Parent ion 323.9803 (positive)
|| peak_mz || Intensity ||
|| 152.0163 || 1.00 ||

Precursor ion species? [M+H]+
Exact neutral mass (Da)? 322.9728
Formula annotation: C12H10BrN3OS
Structural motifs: amide, thioether, pyridine, aryl bromide
Report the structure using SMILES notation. O=C(CSc1ccccn1)Nc1ccc(Br)cn1
Instrument: Orbitrap ID-X
Collision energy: NCE 15%
